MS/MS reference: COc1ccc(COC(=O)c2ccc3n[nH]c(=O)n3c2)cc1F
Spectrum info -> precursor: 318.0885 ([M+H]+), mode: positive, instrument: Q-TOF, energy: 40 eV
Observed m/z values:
m/z: 77.0389 105.0340 119.0246 121.0400 123.0321 134.0358 139.0560 151.0511 152.0582 162.0308 179.0337 194.0569
norm. int.: 5 6 19 12 5 6 100 6 8 12 11 48
